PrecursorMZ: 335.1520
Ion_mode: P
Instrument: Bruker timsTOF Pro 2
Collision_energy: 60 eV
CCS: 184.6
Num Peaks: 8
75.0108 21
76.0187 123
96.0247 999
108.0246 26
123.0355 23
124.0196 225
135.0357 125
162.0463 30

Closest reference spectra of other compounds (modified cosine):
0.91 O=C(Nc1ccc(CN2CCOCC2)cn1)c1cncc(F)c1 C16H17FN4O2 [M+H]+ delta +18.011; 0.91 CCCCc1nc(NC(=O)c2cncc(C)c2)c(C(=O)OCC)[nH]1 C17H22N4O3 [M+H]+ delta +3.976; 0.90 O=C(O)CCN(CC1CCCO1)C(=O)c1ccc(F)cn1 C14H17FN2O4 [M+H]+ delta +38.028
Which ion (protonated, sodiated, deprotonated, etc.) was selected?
[M+H]+
From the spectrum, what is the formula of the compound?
C16H19FN4O3
Which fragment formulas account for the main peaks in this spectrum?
124.0196 C6H3FNO+; 96.0247 C5H3FN+; 76.0187 C5H2N+
Double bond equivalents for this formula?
9
Predicted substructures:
ester; amide; pyridine; imidazole; aryl fluoride
In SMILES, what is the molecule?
CCCCc1nc(NC(=O)c2cncc(F)c2)c(C(=O)OCC)[nH]1
